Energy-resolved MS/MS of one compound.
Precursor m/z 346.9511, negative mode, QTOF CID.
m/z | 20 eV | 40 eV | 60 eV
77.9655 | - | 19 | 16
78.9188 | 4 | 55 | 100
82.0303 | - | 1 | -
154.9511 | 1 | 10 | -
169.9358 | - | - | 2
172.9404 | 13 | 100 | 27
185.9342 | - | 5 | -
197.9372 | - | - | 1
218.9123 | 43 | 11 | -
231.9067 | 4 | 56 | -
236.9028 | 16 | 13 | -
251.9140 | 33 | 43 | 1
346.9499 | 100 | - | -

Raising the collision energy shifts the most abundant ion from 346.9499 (C11H9BrFN2O3S-) to 78.9188 (Br-).
Which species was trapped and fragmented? [M-H]-
Annotate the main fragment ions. 251.9140 C6H4BrFNO2S-; 236.9028 C6H3BrFO2S-; 231.9067 C6H3BrNO2S-; 218.9123 C6H4BrO2S-; 172.9404 C6H3BrF-; 78.9188 Br-; 77.9655 NO2S-
Formula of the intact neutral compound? C11H10BrFN2O3S
Elucidated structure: Cc1cc(CNS(=O)(=O)c2ccc(Br)cc2F)on1
